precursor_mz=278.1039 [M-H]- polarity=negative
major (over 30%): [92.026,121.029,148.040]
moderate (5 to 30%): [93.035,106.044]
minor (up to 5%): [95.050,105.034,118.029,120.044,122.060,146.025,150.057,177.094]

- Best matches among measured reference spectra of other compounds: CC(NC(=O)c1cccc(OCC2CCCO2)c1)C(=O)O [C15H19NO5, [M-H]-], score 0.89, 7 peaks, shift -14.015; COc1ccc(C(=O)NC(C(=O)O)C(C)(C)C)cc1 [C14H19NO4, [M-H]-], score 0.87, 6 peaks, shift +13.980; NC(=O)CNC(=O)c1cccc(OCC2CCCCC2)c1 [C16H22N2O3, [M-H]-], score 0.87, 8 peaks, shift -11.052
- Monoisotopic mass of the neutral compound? 279.1107
- Formulas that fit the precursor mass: C10H13F4N5 (+1.7 ppm), C14H17NO5 (+1.8 ppm), C15H13N5O (-3.0 ppm), C9H18ClN5O3 (+4.9 ppm), C12H14FN5O2 (-7.1 ppm); 17 CHNOPSFCl formulas within 10 ppm
- What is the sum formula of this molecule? C14H17NO5
- Which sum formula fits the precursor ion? C14H16NO5-
- Identify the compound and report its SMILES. O=C(O)CNC(=O)c1cccc(OCC2CCCO2)c1
- Which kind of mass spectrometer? Bruker timsTOF Pro 2
- CE: 60 eV
- CCS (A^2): 171.5
